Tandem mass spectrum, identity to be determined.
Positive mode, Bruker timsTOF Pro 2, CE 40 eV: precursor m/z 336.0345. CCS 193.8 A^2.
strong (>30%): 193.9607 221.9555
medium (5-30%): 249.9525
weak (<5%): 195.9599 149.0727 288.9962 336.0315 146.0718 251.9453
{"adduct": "[M+H]+", "fragments": "249.9525 C10H5BrNO2+, 221.9555 C9H5BrNO+, 193.9607 C8H5BrN+", "formula": "C14H14BrN3O2", "rdbe": "9", "groups": "amide, phenol, primary amine, benzene ring, pyridine, pyrrolidine, aryl bromide", "smiles": "NC1CCN(C(=O)c2cc(O)nc3ccc(Br)cc23)C1"}
